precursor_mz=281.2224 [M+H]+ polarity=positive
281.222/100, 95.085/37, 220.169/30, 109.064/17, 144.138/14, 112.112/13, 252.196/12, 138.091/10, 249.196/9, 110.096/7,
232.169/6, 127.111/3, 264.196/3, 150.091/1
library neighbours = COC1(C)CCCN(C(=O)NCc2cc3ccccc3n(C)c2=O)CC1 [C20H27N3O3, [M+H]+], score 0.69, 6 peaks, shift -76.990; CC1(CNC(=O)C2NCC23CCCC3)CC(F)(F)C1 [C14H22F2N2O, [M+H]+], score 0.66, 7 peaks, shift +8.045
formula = C16H28N2O2
precursor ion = C16H29N2O2+
fragments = 220.169 C14H22NO+, 144.138 C8H18NO+, 112.112 C7H14N+, 109.064 C7H9O+, 95.085 C7H11+
rdbe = 4
groups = amide, methoxy, secondary amine
smiles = COC1CCC(CNC(=O)C2NCC23CCCC3)CC1
instrument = Orbitrap ID-X
collision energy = NCE 20%
